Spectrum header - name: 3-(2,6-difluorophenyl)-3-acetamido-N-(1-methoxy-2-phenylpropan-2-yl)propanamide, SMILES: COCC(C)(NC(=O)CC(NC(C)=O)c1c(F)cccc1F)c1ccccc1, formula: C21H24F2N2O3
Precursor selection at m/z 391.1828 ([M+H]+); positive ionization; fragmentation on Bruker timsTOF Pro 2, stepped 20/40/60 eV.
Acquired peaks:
391.182 3 C21H25F2N2O3+
243.095 28 C11H13F2N2O2+
226.068 83 C11H10F2NO2+
184.057 45 C9H8F2NO+
167.031 36 C9H5F2O+
149.097 74 C10H13O+
142.047 100 C7H6F2N+
139.036 10 C8H5F2+
131.086 3 C10H11+
117.070 66 C9H9+
115.055 34 C9H7+
91.055 17 C7H7+
Ion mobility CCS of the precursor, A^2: 190.7
